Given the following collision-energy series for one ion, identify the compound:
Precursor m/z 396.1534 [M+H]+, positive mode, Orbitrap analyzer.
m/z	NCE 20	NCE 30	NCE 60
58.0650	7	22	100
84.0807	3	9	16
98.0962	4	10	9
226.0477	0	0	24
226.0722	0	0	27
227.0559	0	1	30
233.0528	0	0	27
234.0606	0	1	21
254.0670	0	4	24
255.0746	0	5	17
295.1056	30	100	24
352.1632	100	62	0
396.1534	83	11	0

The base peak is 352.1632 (C18H21F3N3O+) when the collision energy is low and 58.0650 (C3H8N+) when it is high.
Formula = C19H20F3N3O3
Class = Organoheterocyclic compounds > Quinolines and derivatives > Quinoline carboxylic acids
Smiles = CC1CN(c2c(F)c(F)c3c(=O)c(C(=O)O)cn(C4CC4)c3c2F)CC(C)N1
Name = Orbifloxacin
